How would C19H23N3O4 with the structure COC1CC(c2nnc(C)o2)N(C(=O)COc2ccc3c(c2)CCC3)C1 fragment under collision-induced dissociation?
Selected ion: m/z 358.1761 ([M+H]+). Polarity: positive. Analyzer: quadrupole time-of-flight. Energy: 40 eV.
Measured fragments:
- strong (30-100%): 147.0815
- medium (5-30%): 91.0550	100.0763	115.0553	117.0707	119.0865	171.0814	185.0971	214.1236	224.1058
- weak (0-5%): 80.0502	145.0769	196.1095	246.1498	274.1443
CCS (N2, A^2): 176.5
